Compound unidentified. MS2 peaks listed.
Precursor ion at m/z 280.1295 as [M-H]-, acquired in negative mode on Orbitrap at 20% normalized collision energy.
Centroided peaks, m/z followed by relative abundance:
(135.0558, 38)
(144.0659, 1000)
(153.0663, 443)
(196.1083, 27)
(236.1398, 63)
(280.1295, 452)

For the [M-H]- case the neutral comes to 280.1295 + 1.0073 = 281.1368 Da.
Formula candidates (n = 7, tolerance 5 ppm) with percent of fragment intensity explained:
C8H20ClN7O2 +0.3 ppm, 2%
C11H21F2N3OS -2.0 ppm, 64%
C13H19N3O4 -2.8 ppm, 100%
Result: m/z 236.1398 explained (C12H18N3O2-, C13H19N3O4); not explained (C11H21F2N3OS).
C13H19N3O4 accounts for the largest share of fragment intensity and is selected (-2.8 ppm, RDBE 6).
The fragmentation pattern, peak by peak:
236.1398 C12H18N3O2-, loss of carbon dioxide (CO2)
144.0659 C6H10NO3-, loss of C7H8N2O
135.0558 C7H7N2O-, loss of C6H11NO3
Proposed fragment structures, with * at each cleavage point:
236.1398 *CC1CN(C(=O)Cc2c(C)n[nH]c2C)CCO1
144.0659 *N1CCOC(CC(=O)O)C1
135.0558 *C(=O)Cc1c(C)n[nH]c1C
Taken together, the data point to C1CN(C(=O)Cc2c(C)n[nH]c2C)CC(CC(=O)O)O1 (C13H19N3O4).
